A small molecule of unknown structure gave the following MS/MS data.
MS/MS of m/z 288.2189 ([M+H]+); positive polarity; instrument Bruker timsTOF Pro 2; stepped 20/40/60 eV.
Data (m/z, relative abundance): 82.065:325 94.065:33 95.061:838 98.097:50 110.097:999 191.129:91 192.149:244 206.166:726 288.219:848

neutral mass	287.2110
formula	C16H25N5
smiles	Cc1cc(C)n(CC2CCCCN2Cc2nccn2C)n1
name	2-[(3,5-dimethyl-1H-pyrazol-1-yl)methyl]-1-[(1-methyl-1H-imidazol-2-yl)methyl]piperidine
